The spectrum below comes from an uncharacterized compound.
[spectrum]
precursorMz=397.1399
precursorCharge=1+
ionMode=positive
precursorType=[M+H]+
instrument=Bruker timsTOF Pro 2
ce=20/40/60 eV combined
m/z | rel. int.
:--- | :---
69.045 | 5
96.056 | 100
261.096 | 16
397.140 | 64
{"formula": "C17H16F4N6O", "groups": "tertiary amine, benzene ring, pyrrolidine, trifluoromethyl, aryl fluoride", "smiles": "Cn1ncc(CN2CCC(c3nc(-c4cccc(F)c4)no3)(C(F)(F)F)C2)n1"}
